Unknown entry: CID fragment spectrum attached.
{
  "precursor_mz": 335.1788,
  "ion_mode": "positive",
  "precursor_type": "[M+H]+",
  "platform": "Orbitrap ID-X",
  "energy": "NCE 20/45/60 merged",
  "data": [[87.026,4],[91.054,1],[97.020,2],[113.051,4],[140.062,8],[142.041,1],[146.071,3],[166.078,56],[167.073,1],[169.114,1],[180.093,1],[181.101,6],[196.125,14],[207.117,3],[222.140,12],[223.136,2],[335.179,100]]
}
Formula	C16H20F2N6
Smiles	CC(C)(C)c1ncnc(N2CCN(c3ncncc3F)CC2)c1F
